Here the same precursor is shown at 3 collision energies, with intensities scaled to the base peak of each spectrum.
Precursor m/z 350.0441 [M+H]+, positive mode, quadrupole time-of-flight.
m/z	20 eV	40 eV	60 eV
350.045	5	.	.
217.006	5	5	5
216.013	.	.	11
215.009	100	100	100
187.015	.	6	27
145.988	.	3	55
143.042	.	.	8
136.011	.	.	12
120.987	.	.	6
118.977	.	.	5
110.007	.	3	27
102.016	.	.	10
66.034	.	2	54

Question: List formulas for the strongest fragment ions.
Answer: 215.009 C8H5F2N2OS+, 66.034 C4H4N+
Question: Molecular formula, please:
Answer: C12H13F2N3O3S2
Question: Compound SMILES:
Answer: Cn1nc(C(F)F)c2cc(C(=O)NC3CCS(=O)(=O)C3)sc21
